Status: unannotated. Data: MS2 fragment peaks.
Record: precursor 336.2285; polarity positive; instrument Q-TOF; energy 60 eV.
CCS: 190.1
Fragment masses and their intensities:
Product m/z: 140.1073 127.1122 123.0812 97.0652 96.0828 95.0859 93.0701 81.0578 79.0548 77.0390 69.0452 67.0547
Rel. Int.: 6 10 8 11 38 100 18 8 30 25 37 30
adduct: [M+H]+
formula: C18H29N3O3
smiles: COC1(C(=O)NC2CC(Cn3ccnc3)CC2O)CCCCCC1
